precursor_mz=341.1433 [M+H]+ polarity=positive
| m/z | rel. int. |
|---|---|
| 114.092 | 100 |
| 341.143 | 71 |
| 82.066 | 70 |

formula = C17H22ClFN2O2
smiles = C(=O)(NCC1(c2ccc(F)cc2Cl)CC1)C1CC(OC)CN1C
name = (2S,4S)-N-{[1-(2-chloro-4-fluorophenyl)cyclopropyl]methyl}-4-methoxy-1-methylpyrrolidine-2-carboxamide
instrument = Bruker timsTOF Pro 2
collision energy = 20/40/60 eV combined
ccs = 176.1
